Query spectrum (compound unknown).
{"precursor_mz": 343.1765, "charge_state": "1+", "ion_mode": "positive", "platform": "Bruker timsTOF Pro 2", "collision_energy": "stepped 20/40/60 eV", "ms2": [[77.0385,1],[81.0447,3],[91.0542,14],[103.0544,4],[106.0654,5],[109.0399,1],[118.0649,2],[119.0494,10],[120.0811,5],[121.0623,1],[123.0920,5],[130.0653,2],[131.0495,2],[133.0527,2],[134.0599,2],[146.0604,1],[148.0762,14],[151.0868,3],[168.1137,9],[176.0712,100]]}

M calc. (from [M+H]+): 343.1765 - 1.0073 = 342.1692 Da
Exam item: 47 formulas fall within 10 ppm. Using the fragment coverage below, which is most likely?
C18H22N4O3 +0.1 ppm, 97%
C15H23FN4O4 -3.2 ppm, 99%
C11H19FN10O2 +4.6 ppm, 99%
Result: C18H22N4O3 (+0.1 ppm, RDBE 10). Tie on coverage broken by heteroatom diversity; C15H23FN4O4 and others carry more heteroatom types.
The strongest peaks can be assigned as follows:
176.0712 C10H10NO2+, loss of C8H13N3O
168.1137 C8H14N3O+, loss of C10H9NO2
148.0762 C9H10NO+, loss of C9H13N3O2
123.0920 C7H11N2+, loss of C11H12N2O3
120.0811 C8H10N+, loss of C10H13N3O3
119.0494 C8H7O+, loss of C10H16N4O2
91.0542 C7H7+, loss of C11H16N4O3; benzyl/tropylium
Substructure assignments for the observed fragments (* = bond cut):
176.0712 *C(C)c1ccc2c(c1)NC(=O)CO2
168.1137 *NC(=O)Cc1ccn(C(C)C)n1
123.0920 *Cc1ccn(C(C)C)n1
With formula C18H22N4O3, the structure that explains the spectrum is CC(NC(=O)Cc1ccn(C(C)C)n1)c1ccc2c(c1)NC(=O)CO2.
